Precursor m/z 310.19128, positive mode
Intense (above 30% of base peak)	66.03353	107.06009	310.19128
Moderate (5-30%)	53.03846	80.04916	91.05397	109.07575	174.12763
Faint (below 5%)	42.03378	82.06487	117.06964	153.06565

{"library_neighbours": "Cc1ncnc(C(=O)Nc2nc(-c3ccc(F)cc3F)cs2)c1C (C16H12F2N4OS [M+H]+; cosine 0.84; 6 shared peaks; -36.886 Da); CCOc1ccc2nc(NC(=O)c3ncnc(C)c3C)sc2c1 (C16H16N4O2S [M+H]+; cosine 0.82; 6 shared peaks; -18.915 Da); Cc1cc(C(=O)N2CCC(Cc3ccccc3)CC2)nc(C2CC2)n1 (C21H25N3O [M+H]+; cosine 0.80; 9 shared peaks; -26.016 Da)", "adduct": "[M+H]+", "candidate_formulas": "C19H23N3O (-0.4 ppm), C9H21F2N9O (+0.9 ppm), C16H24FN3O2 (-4.0 ppm), C12H20FN9 (+4.6 ppm); 7 CHNOPSFCl formulas within 5 ppm", "formula": "C19H23N3O", "fragments": "174.12763 C12H16N+, 109.07575 C6H9N2+, 107.06009 C6H7N2+, 91.05397 C7H7+, 82.06487 C5H8N+, 80.04916 C5H6N+, 66.03353 C4H4N+, 53.03846 C4H5+", "rdbe": "10", "smiles": "Cc1ncnc(C(=O)N2CCC(Cc3ccccc3)CC2)c1C", "instrument": "Orbitrap ID-X, MSn scans merged into one pseudo-MS2", "collision_energy": "merged NCE 20/40/45/60"}
